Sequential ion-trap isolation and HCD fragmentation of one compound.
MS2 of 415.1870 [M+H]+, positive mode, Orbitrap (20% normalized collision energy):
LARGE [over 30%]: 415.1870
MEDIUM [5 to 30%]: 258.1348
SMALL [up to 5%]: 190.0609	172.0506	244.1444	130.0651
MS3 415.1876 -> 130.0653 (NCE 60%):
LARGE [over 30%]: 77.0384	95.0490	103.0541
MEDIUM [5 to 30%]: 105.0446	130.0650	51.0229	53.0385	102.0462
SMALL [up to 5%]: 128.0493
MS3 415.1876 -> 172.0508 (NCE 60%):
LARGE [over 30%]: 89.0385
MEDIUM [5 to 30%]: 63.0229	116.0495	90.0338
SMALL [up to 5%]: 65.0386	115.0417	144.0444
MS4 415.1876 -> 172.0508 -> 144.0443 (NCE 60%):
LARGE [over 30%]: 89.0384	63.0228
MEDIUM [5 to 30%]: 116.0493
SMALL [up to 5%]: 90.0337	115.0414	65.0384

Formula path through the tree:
C23H23N6O2+ -(C14H15N5O2)-> C9H8N+
C23H23N6O2+ -(C14H17N3O)-> C9H6N3O+ -(N2)-> C9H6NO+
- What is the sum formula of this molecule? C23H22N6O2
- Name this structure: 2-(1H-INDOL-3-YL)-1-{4-[5-(PYRIDIN-4-YL)-1H-PYRAZOLE-3-CARBONYL]PIPERAZIN-1-YL}ETHAN-1-ONE
- Which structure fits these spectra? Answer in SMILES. O=C(Cc1c[nH]c2ccccc12)N1CCN(C(=O)c2cc(-c3ccncc3)n[nH]2)CC1
